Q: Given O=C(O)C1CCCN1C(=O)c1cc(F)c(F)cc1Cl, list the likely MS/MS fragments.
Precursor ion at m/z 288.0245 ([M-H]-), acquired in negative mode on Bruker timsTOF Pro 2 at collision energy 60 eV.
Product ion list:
STRONG [>30%]	113.0214 140.0504 180.0265 188.0515
MEDIUM [5-30%]	73.0086 93.0146 113.0397 116.0502 116.9998 132.0177 132.0260 133.0467 152.0278 152.0336 153.0151 160.0238 162.0348 168.0459 179.0328
Collision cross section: 157.6
